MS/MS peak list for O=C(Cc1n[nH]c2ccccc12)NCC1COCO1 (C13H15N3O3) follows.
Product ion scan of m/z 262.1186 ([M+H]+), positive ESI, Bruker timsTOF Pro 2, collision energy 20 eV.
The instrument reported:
86.061:0.09 = C4H8NO+;
104.071:0.61 = C4H10NO2+;
131.061:1.00 = C8H7N2+;
159.056:0.77 = C9H7N2O+;
176.083:0.07 = C9H10N3O+;
177.066:0.11;
188.082:0.05 = C10H10N3O+;
214.098:0.03 = C12H12N3O+;
232.108:0.79 = C12H14N3O2+;
244.108:0.42 = C13H14N3O2+;
262.119:0.52 = C13H16N3O3+
CCS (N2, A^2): 161.9
